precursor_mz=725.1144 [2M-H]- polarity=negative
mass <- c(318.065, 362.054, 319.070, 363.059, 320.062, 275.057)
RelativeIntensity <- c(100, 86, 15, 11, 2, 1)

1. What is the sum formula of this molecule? C16H14ClN3O5
2. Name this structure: 5-({[2-chloro-5-(2-oxoimidazolidin-1-yl)phenyl]formamido}methyl)furan-2-carboxylic acid
3. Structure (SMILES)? OC(=O)c1ccc(CNC(=O)c2cc(N3CCNC3=O)ccc2Cl)o1
4. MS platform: Bruker timsTOF Pro 2
5. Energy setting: 40 eV
6. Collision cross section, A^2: 253.4
